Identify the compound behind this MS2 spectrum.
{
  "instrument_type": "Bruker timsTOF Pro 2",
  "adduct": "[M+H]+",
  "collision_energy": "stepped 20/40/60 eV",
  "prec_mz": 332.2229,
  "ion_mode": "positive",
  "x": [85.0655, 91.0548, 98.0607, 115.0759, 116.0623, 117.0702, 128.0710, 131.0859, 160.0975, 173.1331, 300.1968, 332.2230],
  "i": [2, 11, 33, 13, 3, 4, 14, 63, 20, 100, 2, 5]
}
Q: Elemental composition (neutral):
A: C20H29NO3
Q: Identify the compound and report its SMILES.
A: c12cc(C(C)C)ccc1CCCC2NC(=O)C1(OC)CCOCC1
Q: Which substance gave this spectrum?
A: 4-methoxy-N-[(1R)-7-(propan-2-yl)-1,2,3,4-tetrahydronaphthalen-1-yl]oxane-4-carboxamide
